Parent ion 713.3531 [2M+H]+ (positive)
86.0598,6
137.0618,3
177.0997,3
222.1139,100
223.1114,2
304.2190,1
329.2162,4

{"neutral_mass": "356.1736", "formula": "C20H24N2O4", "fragments": "222.1139 C12H16NO3+, 86.0598 C4H8NO+", "smiles": "C(Oc1ccc(CNC2COc3ccccc32)cc1OC)C(=O)NCC", "instrument": "Bruker timsTOF Pro 2", "collision_energy": "40 eV", "ccs": "261.6"}
